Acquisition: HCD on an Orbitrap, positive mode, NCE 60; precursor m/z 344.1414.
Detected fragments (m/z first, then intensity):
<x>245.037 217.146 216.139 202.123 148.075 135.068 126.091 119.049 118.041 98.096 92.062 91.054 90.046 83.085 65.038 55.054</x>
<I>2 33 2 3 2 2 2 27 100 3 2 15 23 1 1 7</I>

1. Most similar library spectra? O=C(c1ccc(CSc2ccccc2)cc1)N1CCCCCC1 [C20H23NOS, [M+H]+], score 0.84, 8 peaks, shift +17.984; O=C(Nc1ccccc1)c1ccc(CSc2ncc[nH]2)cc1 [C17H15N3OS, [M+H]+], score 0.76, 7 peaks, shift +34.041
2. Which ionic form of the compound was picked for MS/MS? [M+H]+
3. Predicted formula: C20H22ClNO2
4. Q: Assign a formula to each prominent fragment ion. 217.146 C14H19NO+; 119.049 C8H7O+; 98.096 C6H12N+; 91.054 C7H7+; 90.046 C7H6+; 55.054 C4H7+
5. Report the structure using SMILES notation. CC1CCCCN1C(=O)c1cccc(COc2ccccc2Cl)c1
